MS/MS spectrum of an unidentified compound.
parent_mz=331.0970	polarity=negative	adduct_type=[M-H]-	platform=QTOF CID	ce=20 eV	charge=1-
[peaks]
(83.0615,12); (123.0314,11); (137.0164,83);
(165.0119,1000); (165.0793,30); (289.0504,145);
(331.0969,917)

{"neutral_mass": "332.1040", "fragments": "289.0504 C13H10ClN4O2-, 165.0119 C9H6ClO-, 137.0164 C8H6Cl-", "neutral_losses": "C3H6 (propene) to 289.0504", "formula": "C16H17ClN4O2", "smiles": "Cc1c(C(=O)NCc2nncn2C(C)C)oc2ccc(Cl)cc12", "name": "5-chloro-3-methyl-N-{[4-(propan-2-yl)-4H-1,2,4-triazol-3-yl]methyl}-1-benzofuran-2-carboxamide"}
